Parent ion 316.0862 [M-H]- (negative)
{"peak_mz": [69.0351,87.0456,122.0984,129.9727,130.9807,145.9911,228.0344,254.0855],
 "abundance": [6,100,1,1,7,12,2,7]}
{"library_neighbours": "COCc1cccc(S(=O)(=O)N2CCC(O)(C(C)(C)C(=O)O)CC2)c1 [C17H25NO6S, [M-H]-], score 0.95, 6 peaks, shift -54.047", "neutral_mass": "317.0933", "formula": "C13H19NO6S", "precursor_ion": "C13H18NO6S-", "fragments": "254.0855 C12H16NO3S-; 145.9911 C4H4NO3S-; 130.9807 C4H3O3S-; 87.0456 C4H7O2-; 69.0351 C4H5O-", "name": "2-[1-(furan-3-sulfonyl)-4-hydroxypiperidin-4-yl]-2-methylpropanoic acid", "smiles": "CC(C)(C(=O)O)C1(O)CCN(S(=O)(=O)c2ccoc2)CC1", "instrument": "Bruker timsTOF Pro 2", "collision_energy": "40 eV", "ccs": "170.6"}
